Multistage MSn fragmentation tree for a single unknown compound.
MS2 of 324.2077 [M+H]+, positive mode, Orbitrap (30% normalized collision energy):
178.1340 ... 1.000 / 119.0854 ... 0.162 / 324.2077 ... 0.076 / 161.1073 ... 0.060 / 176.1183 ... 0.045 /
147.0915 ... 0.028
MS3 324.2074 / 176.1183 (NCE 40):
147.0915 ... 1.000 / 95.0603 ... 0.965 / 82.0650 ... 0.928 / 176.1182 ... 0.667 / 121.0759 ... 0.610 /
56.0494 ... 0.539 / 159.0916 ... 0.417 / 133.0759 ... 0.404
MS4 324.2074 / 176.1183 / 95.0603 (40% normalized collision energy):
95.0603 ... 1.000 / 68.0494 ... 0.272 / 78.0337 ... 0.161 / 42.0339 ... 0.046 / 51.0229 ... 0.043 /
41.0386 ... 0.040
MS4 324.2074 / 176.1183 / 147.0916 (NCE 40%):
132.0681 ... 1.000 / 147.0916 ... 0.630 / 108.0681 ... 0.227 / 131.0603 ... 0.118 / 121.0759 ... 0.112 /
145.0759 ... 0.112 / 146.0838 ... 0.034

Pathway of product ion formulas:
C20H26N3O+, minus C10H12O gives C10H14N3+, minus C5H7N gives C5H7N2+
C20H26N3O+, minus C10H12O gives C10H14N3+, minus CH3N gives C9H11N2+
FORMULA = C20H25N3O
SMILES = CCc1ccc(CC(=O)N2CCC(c3nccc(C)n3)CC2)cc1
